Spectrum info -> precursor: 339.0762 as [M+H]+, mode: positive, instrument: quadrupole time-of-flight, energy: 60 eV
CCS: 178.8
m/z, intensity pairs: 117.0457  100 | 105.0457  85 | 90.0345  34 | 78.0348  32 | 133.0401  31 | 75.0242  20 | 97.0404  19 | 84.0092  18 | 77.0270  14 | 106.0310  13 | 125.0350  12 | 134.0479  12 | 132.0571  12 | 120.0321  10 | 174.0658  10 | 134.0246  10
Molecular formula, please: C13H14N4O5S. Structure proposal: Cc1nc(Cn2c(=O)oc3cc(S(=O)(=O)N(C)C)ccc32)no1.
